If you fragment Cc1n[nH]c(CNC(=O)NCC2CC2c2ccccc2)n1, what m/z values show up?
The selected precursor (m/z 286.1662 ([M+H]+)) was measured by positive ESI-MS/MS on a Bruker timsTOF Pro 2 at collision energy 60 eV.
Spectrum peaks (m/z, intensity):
Dominant: 91.0550	96.0565 | Intermediate: 84.0565	115.0551	116.0623	128.0627 | Minor: 77.0406	97.0533	103.0547	105.0710	113.0832	127.0540	129.0707	131.0870
